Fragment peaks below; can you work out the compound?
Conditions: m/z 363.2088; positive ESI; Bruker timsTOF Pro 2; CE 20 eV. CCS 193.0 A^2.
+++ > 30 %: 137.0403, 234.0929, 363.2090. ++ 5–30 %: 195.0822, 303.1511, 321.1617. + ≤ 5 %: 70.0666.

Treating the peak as [M+H]+ leaves a neutral of 363.2088 - 1.0073 = 362.2015 Da.
Formula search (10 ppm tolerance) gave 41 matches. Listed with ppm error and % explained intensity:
C13H27FN8OS +0.7 ppm, 100%
C20H27FN2O3 +2.6 ppm, 100%
C12H26N8O5 -3.0 ppm, 100%
C16H26N8S +3.9 ppm, 100%
C23H26N2O2 +5.8 ppm, 100%
No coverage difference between C20H27FN2O3 and C12H26N8O5 was observed; formula = C20H27FN2O3 (+2.6 ppm, RDBE 8).
Major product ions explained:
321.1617 C17H22FN2O3+, loss of propene (C3H6)
303.1511 C17H20FN2O2+, loss of C3H8O
234.0929 C13H13FNO2+, loss of C7H15NO
195.0822 C11H12FO2+, loss of C9H16N2O
137.0403 C8H6FO+, loss of C12H22N2O2
70.0666 C4H8N+, loss of C16H20FNO3; pyrrolinium (proline/pyrrolidine immonium)
Fragment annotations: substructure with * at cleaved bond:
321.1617 *OCc1cc(C(=O)N2CCC(C(=O)N3CCCC3)C2)ccc1F
303.1511 *Cc1cc(C(=O)N2CCC(C(=O)N3CCCC3)C2)ccc1F
234.0929 *Cc1cc(C(=O)N2CCC(C(*)=O)C2)ccc1F
195.0822 *C(=O)c1ccc(F)c(COC(C)C)c1
These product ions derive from CC(C)OCc1cc(C(=O)N2CCC(C(=O)N3CCCC3)C2)ccc1F, molecular formula C20H27FN2O3.
